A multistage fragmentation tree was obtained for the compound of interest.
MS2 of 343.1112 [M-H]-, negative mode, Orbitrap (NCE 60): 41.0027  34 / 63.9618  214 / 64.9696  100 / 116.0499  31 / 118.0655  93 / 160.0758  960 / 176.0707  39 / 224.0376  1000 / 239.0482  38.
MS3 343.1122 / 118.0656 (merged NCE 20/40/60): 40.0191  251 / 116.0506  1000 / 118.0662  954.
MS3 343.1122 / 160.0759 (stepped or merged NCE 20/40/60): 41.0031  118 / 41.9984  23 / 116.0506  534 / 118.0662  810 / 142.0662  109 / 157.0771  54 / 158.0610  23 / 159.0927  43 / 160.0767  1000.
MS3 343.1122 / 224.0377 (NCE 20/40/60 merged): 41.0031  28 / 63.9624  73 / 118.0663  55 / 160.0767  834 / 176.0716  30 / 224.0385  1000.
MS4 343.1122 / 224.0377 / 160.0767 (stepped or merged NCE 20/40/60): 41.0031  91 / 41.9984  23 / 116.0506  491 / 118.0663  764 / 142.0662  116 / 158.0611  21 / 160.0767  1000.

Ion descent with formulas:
C18H19N2O3S-, minus C10H11NO3S gives C8H8N-
C18H19N2O3S-, minus C8H9NO2S gives C10H10NO-
C18H19N2O3S-, minus C8H9N gives C10H10NO3S-, minus O2S gives C10H10NO-
Formula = C18H20N2O3S
Smiles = CC(=O)N1CCc2cc(S(=O)(=O)NC(C)c3ccccc3)ccc21
